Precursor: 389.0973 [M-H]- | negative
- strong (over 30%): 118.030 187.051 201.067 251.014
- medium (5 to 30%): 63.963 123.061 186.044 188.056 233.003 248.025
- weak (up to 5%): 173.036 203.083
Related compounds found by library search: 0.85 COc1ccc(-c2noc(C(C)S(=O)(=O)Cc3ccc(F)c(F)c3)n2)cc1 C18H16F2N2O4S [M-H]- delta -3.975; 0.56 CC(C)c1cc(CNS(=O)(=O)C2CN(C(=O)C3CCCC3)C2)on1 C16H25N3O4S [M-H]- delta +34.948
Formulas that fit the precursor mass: C16H24Cl2N4OS (-0.5 ppm), C19H19FN2O4S (-1.0 ppm), C12H16F2N8O3S (+3.0 ppm), C10H19F5N2O8 (-4.1 ppm), C15H29ClFO2PS2 (+6.8 ppm); 173 CHNOPSFCl formulas within 10 ppm
Elemental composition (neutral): C19H19FN2O4S
Major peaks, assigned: 233.003 C10H5N2O3S-; 203.083 C11H11N2O2-; 201.067 C11H9N2O2-; 187.051 C10H7N2O2-; 173.036 C9H5N2O2-; 123.061 C8H8F-; 63.963 O2S-
Structure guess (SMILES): COc1ccc(-c2noc(C(C)S(=O)(=O)Cc3ccc(F)cc3C)n2)cc1
MS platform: Bruker timsTOF Pro 2
Which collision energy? 40 eV
Collision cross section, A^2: 192.5
